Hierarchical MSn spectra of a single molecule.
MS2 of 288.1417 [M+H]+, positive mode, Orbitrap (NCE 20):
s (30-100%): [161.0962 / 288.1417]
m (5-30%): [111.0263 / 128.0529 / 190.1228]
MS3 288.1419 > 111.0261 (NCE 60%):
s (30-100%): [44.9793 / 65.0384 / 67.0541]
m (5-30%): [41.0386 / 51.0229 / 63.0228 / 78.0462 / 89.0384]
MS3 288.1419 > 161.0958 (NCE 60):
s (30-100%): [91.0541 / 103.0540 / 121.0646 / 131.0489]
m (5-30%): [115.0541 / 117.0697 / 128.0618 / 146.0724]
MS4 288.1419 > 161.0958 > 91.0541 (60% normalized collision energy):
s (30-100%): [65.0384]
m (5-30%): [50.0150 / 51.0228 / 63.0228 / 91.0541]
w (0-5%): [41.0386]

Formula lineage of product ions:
C17H22NOS+ -(C11H15NO)-> C6H7S+
C17H22NOS+ -(C6H9NS)-> C11H13O+ -(C4H6O)-> C7H7+
Which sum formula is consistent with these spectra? C17H21NOS. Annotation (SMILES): COc1cccc2c1CCC(NCCc1cccs1)C2.
